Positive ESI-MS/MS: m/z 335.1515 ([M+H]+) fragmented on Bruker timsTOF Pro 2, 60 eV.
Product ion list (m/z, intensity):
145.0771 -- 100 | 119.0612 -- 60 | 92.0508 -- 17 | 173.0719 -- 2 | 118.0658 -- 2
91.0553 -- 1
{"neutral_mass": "334.1430", "precursor_ion": "C19H19N4O2+", "fragments": "145.0771 C9H9N2+; 119.0612 C7H7N2+; 92.0508 C6H6N+", "formula": "C19H18N4O2", "rdbe": "13", "groups": "amide; lactam; benzene ring; pyridine; imidazole", "smiles": "Cc1cccn2cc(CC(=O)Nc3ccc4c(c3)CCC(=O)N4)nc12"}
